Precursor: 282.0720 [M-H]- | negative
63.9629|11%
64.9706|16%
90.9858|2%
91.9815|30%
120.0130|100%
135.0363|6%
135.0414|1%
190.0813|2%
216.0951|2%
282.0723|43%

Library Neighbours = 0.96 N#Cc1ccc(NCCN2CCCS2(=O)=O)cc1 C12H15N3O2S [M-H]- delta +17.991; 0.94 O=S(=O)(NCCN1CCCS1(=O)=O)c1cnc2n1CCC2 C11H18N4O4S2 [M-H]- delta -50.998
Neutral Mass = 283.0791
Candidate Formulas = C6H13F4N3O5 (+0.5 ppm), C12H14FN3O2S (+0.7 ppm), C11H19ClFNO2S (-5.8 ppm); 31 CHNOPSFCl formulas within 10 ppm
Formula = C12H14FN3O2S
Fragments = 120.0130 C3H6NO2S-; 91.9815 CH2NO2S-; 64.9706 HO2S-
Name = 4-{[2-(1,1-dioxo-1lambda6,2-thiazolidin-2-yl)ethyl]amino}-3-fluorobenzonitrile
Smiles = N#Cc1ccc(NCCN2CCCS2(=O)=O)c(F)c1
Instrument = Bruker timsTOF Pro 2
Collision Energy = 20/40/60 eV combined
Ccs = 159.6
